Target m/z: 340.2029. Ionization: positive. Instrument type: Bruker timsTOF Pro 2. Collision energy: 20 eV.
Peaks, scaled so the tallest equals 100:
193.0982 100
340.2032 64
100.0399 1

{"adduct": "[M+H]+", "candidate_formulas": "C10H26FN9OS (-2.6 ppm), C19H30ClNO2 (-2.6 ppm), C20H25N3O2 (+2.8 ppm); 29 CHNOPSFCl formulas within 10 ppm", "formula": "C20H25N3O2", "precursor_ion": "C20H26N3O2+", "fragments": "193.0982 C10H13N2O2+", "smiles": "CC1(C)CN(C(=O)CCc2nnc(C3CCCC3)o2)c2ccccc21", "name": "3-(5-cyclopentyl-1,3,4-oxadiazol-2-yl)-1-(3,3-dimethyl-2,3-dihydro-1H-indol-1-yl)propan-1-one"}
